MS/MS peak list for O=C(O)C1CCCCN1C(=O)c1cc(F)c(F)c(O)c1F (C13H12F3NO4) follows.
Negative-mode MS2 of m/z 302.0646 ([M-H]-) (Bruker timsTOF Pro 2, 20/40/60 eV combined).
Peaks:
- > 30 %: 238.0690 [C12H10F2NO2-],282.0587 [C13H10F2NO4-],302.0651 [C13H11F3NO4-],127.0003 [C6HF2O-],258.0762 [C12H11F3NO2-]
- 5–30 %: 190.0314 [C10H5FNO2-],145.9987 [C6HF3O-],210.0743
Collision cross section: 161.0
